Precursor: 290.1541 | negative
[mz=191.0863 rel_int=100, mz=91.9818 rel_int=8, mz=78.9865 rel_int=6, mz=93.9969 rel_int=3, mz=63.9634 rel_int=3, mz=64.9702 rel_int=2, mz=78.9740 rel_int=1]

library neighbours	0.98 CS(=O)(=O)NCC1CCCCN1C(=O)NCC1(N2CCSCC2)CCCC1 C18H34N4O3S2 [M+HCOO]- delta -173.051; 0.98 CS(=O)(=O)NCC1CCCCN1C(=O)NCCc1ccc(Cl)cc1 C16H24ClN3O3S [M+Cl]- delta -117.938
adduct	[M-H]-
formula	C12H25N3O3S
smiles	CCC(C)NC(=O)N1CCCCC1CNS(C)(=O)=O
instrument	Bruker timsTOF Pro 2
collision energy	20/40/60 eV combined
ccs	169.0
